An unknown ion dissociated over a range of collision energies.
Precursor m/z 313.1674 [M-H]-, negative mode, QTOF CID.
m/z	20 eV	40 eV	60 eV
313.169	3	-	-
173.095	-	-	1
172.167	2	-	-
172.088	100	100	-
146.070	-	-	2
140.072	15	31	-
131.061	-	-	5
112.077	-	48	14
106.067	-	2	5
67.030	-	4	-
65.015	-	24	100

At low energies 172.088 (C10H10N3-) dominates the spectrum; 65.015 (C3HN2-) does so at high energies.
Question: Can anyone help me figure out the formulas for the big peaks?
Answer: 172.088 C10H10N3-; 140.072 C7H10NO2-; 112.077 C6H10NO-; 65.015 C3HN2-
Question: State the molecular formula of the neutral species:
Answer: C17H22N4O2
Question: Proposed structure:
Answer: Cc1ccccc1-n1nccc1NC(=O)CCC(=O)NCCC
